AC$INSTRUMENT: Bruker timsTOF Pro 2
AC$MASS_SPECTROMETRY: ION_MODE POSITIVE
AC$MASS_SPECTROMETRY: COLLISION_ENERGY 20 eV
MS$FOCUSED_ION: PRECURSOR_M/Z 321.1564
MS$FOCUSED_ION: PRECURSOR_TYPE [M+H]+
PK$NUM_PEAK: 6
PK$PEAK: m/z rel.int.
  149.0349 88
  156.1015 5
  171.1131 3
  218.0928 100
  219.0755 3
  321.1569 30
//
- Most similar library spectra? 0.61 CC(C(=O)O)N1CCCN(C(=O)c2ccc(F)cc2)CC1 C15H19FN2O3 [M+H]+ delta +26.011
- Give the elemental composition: C15H20N4O4
- Annotated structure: C(N)(=O)c1ccc(C(=O)NC2CC(N(CC)CC(=O)O)C2)cn1
- Name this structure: 2-{[3-(6-carbamoylpyridine-3-amido)cyclobutyl](ethyl)amino}acetic acid
